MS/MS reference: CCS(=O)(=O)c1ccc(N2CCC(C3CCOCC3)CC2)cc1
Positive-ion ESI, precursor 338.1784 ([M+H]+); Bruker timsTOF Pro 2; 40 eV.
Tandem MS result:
105.0581, 10
106.0658, 27
158.0972, 17
160.1128, 11
170.0281, 21
198.0590, 100
212.0745, 11
224.0738, 18
244.1703, 20
245.1775, 56
252.1061, 11
292.1368, 27
310.1474, 13
338.1786, 34
